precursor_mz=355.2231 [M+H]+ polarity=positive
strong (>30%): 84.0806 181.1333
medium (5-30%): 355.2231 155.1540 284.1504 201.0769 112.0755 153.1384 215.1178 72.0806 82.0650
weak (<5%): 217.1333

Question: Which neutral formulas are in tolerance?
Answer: C18H36ClFOS (-0.3 ppm), C19H34N2S2 (-1.5 ppm), C19H26N6O (-2.8 ppm); 19 CHNOPSFCl formulas within 5 ppm
Question: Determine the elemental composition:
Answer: C19H26N6O
Question: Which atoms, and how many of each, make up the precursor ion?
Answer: C19H27N6O+
Question: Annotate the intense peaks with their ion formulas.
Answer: 284.1504 C15H18N5O+; 201.0769 C10H9N4O+; 181.1333 C10H17N2O+; 155.1540 C9H19N2+; 84.0806 C5H10N+
Question: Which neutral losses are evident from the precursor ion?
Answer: C4H9N (pyrrolidine) to 284.1504
Question: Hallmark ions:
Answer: 84.0806 = tetrahydropyridinium (piperidine type)
Question: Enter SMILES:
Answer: O=C(Nc1cccc(Cn2cncn2)c1)N1CCCC(N2CCCC2)C1
Question: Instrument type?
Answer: Orbitrap ID-X
Question: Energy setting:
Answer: NCE 30%
